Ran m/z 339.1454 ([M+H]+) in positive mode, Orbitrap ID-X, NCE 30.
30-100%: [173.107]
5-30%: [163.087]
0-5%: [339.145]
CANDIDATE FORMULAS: C18H18N4O3 (+0.7 ppm), C15H19FN4O4 (-2.7 ppm), C17H22O7 (+4.6 ppm); 27 CHNOPSFCl formulas within 5 ppm
FORMULA: C18H18N4O3
SMILES: CC(C)C(NC(=O)c1ccc(C(=O)O)cn1)c1nc2ccccc2[nH]1
